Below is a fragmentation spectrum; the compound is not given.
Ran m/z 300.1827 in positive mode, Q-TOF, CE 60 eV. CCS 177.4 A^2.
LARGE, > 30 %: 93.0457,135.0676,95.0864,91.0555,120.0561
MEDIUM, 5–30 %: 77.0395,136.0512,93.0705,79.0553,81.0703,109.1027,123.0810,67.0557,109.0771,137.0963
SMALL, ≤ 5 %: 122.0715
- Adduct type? [M+H]+
- Exact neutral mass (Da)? 299.1746
- Precursor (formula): C16H22N5O+
- Assigned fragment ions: 135.0676 C6H7N4+, 95.0864 C7H11+, 93.0457 C5H5N2+
- Give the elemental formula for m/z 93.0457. C5H5N2+
- Single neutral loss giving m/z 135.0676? C10H15NO
- Elemental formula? C16H21N5O
- Double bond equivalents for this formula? 9
- Substructures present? secondary amine, pyrrolidine, pyrimidine
- Enter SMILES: Cc1ccnc(-c2noc(C3CNCC34CCCCC4)n2)n1
